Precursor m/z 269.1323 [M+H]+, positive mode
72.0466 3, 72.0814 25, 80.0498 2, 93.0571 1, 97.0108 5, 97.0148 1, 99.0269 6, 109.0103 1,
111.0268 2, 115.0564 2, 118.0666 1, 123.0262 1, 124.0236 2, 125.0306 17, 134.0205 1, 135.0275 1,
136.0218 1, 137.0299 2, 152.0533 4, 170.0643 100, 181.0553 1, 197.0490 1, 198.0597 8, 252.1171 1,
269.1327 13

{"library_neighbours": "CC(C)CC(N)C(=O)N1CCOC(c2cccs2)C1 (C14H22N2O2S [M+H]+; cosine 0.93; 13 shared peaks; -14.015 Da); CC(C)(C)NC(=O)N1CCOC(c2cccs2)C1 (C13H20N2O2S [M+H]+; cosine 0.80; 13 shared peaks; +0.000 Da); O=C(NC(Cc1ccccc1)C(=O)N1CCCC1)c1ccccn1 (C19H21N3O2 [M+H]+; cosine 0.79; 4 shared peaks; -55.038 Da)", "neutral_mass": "268.1245", "formula": "C13H20N2O2S", "fragments": "198.0597 C9H12NO2S+, 170.0643 C8H12NOS+, 125.0306 C6H7NS+, 99.0269 C5H7S+, 72.0814 C4H10N+", "diagnostic_ions": "72.0814 = valine immonium", "groups": "amide, primary amine, morpholine, thiophene", "smiles": "CC(C)C(N)C(=O)N1CCOC(c2cccs2)C1", "instrument": "Bruker timsTOF Pro 2", "collision_energy": "20/40/60 eV combined", "ccs": "165.1"}
